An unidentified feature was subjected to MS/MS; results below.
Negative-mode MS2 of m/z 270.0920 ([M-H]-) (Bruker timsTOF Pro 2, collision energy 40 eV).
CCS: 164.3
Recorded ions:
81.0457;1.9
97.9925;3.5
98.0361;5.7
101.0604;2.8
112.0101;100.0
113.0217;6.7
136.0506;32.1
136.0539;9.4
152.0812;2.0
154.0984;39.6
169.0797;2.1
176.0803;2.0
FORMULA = C11H17N3O3S
SMILES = CCCC(NCC(=O)Nc1nc(C)cs1)C(=O)O
